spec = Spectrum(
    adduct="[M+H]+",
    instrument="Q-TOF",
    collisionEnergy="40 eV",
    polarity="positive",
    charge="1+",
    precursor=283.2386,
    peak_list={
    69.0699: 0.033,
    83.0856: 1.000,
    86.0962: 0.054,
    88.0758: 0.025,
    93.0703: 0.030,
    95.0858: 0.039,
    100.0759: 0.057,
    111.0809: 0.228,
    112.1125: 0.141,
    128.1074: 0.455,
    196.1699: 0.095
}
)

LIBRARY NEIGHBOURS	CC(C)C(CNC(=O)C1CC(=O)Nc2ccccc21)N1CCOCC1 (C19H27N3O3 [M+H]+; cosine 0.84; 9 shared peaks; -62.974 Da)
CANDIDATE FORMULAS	C16H30N2O2 (+2.1 ppm), C9H27FN8O (+7.6 ppm)
FORMULA	C16H30N2O2
DIAGNOSTIC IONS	100.0759 = methylene-morpholinium
SMILES	CC(C)C(CNC(=O)C1CCCCC1)N1CCOCC1
